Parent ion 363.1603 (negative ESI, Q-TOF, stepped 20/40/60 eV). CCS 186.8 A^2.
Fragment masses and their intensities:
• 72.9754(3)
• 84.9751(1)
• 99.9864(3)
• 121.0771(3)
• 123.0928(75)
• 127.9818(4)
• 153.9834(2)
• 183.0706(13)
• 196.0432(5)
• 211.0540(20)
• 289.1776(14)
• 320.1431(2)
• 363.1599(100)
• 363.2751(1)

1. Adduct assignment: [M-H]-
2. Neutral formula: C16H24N6O2S
3. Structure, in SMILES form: CC(C)(C)c1cc(NC(=O)CSc2nnnn2C2CCCCC2)on1
